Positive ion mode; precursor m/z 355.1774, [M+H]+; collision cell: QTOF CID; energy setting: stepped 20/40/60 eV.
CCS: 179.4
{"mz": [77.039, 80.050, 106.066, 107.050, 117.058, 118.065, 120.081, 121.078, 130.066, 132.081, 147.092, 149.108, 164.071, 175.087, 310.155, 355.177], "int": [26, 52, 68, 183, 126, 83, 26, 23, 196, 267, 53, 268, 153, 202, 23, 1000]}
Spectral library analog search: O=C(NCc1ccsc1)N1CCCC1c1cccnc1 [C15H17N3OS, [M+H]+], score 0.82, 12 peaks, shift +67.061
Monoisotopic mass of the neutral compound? 354.1692
Which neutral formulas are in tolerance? C19H22N4O3 (+2.6 ppm), C15H27FO8 (+3.2 ppm), C16H28F2O4S (+7.0 ppm); 50 CHNOPSFCl formulas within 10 ppm
Neutral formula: C19H22N4O3
Diagnostic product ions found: 77.039 = phenyl
Calculate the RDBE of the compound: 11
Best-matching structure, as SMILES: NC(=O)COc1cccc(CNC(=O)N2CCCC2c2cccnc2)c1
What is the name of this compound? N-{[3-(carbamoylmethoxy)phenyl]methyl}-2-(pyridin-3-yl)pyrrolidine-1-carboxamide
